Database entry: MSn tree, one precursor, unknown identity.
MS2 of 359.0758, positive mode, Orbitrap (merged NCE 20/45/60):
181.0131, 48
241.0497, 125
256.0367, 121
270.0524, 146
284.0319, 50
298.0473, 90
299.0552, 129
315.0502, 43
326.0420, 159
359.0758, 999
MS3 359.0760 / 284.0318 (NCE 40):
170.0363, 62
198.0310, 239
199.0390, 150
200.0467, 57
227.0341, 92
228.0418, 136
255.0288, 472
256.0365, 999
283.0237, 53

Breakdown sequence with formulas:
C18H15O8+, minus C3H7O2 gives C15H8O6+
Q: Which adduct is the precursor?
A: [M+H]+
Q: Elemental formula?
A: C18H14O8
Q: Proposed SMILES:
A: c12cc3c(c(O)c1c(=O)c(-c1cc(O)c(OC)c(OC)c1)co2)OCO3
Q: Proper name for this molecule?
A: Dichotomitin
